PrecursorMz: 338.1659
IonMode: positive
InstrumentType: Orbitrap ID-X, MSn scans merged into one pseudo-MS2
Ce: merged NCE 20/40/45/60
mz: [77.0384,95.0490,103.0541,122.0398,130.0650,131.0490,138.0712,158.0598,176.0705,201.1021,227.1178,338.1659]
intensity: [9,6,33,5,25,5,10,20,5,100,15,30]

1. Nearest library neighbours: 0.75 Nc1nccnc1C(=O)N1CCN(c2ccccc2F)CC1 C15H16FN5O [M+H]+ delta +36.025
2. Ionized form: [M+H]+
3. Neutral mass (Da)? 337.1590
4. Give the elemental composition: C20H20FN3O
5. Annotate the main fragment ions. 227.1178 C14H15N2O+, 201.1021 C12H13N2O+, 158.0598 C10H8NO+, 138.0712 C8H9FN+, 130.0650 C9H8N+, 122.0398 C7H5FN+, 103.0541 C8H7+, 77.0384 C6H5+
6. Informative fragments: 77.0384 = phenyl
7. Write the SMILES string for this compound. Cc1cc(N2CCN(c3ccc(F)cc3)CC2)nc2cc(O)ccc12
